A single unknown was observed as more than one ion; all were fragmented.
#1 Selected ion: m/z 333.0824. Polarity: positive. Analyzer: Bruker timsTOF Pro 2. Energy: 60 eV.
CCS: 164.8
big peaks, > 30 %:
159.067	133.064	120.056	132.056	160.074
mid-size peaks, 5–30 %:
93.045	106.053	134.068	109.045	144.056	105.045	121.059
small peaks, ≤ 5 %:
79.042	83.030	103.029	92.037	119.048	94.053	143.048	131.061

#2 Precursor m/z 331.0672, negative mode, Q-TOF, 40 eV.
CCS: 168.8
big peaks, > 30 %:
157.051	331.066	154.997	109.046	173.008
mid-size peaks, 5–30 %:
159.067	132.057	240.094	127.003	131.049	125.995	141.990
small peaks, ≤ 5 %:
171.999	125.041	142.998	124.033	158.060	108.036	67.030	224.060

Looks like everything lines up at 332.0751 from 333.0824 as [M+H]+; 332.0745 from 331.0672 as [M-H]- neutral.
Formula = C15H13FN4O2S
Fragments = from the [M-H]- precursor, 173.008 C7H6FO2S-, 159.067 C8H7N4-, 157.051 C8H5N4-, 154.997 C7H4FOS-, 109.046 C7H6F-
Smiles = Cc1cc(F)ccc1S(=O)(=O)Nc1cccnc1-n1cccn1
Name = 4-fluoro-2-methyl-N-[2-(1H-pyrazol-1-yl)pyridin-3-yl]benzene-1-sulfonamide
